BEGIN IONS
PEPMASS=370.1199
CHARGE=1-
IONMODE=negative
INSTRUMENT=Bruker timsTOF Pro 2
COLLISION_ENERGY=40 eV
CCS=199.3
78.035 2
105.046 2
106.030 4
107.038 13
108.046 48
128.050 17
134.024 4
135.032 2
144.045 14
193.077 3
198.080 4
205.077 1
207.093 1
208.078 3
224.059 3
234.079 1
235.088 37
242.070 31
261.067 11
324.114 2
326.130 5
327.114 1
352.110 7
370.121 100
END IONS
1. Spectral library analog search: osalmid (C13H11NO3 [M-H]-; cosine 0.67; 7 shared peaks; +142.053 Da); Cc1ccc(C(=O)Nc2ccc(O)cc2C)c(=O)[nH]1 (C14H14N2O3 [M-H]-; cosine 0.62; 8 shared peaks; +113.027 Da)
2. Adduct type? [M-H]-
3. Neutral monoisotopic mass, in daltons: 371.1270
4. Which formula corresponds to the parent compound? C22H17N3O3
5. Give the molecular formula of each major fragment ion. 235.088 C15H11N2O-; 128.050 C9H6N-; 108.046 C6H6NO-
6. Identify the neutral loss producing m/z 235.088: C7H5NO2
7. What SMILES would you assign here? c1(=O)[nH]c(C)ccc1C(=O)Nc1ccc(Oc2ccnc3ccccc23)cc1
